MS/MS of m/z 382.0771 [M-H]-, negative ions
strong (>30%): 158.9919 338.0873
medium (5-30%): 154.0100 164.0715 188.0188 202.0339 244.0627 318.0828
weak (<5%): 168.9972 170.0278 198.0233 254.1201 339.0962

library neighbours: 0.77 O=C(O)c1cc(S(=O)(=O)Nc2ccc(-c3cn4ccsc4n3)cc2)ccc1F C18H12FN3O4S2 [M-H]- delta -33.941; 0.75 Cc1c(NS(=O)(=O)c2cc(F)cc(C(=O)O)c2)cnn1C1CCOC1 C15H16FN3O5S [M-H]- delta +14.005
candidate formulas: C17H18FNO6S (+1.3 ppm), C14H15F5N3O2P (+5.7 ppm), C8H17F4N7O2S2 (+5.9 ppm), C15H13ClF3N7 (-7.6 ppm); 154 CHNOPSFCl formulas within 10 ppm
formula: C17H18FNO6S
rdbe: 9
groups: carboxylic acid, methoxy, sulfonamide, benzene ring, aryl fluoride
smiles: COc1ccc(CN(C)S(=O)(=O)c2ccc(F)c(C(=O)O)c2)cc1OC
instrument: Bruker timsTOF Pro 2
collision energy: 20 eV
ccs: 193.1
